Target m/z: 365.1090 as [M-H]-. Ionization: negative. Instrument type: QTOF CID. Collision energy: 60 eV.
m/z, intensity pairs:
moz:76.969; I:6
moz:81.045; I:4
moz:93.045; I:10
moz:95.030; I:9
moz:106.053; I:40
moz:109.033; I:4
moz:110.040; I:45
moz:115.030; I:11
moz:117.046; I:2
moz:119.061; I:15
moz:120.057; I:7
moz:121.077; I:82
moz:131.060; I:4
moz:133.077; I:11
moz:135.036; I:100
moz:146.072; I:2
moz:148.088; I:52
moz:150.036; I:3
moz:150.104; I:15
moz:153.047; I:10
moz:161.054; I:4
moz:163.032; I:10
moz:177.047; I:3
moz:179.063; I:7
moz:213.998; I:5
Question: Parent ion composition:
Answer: C16H18FN4O3S-
Question: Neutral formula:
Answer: C16H19FN4O3S
Question: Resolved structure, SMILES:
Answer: c1cc(C2CCCN(C(=O)c3cc(F)ccc3NS(C)(=O)=O)C2)[nH]n1
